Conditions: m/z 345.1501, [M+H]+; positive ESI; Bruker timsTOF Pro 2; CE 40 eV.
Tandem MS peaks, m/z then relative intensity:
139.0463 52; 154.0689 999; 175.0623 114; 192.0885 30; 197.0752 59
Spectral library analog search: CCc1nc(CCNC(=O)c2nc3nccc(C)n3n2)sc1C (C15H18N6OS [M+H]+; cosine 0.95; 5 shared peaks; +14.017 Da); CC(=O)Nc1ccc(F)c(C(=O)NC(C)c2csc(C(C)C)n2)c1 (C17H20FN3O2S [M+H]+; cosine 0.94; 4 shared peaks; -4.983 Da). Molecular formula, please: C16H20N6OS. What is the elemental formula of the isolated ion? C16H21N6OS+. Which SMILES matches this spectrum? CCc1nc(CCNC(=O)c2nc3nc(C)cc(C)n3n2)sc1C.
